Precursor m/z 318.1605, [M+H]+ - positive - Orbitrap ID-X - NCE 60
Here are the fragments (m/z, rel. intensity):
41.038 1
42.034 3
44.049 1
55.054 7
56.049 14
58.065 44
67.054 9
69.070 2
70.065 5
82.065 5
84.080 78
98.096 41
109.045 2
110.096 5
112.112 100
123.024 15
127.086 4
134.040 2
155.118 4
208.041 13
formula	C17H20FN3O2
smiles	CCN1CCCC1CNC(=O)c1cc(-c2ccccc2F)on1
